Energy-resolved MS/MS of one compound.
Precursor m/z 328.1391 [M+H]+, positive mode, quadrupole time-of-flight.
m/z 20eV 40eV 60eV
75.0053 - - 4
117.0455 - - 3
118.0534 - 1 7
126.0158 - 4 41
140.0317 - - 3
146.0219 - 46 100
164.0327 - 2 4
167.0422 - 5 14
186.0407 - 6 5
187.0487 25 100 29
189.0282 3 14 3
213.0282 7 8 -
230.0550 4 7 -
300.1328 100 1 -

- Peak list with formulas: 146.0219 C6H3F3N+
- What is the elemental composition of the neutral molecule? C14H16F3N5O
- Exam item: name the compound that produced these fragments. N-(2,2-dimethylpropyl)-1-[5-(trifluoromethyl)pyridin-2-yl]-1H-1,2,3-triazole-4-carboxamide
- Propose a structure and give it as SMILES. CC(C)(C)CNC(=O)c1cn(-c2ccc(C(F)(F)F)cn2)nn1
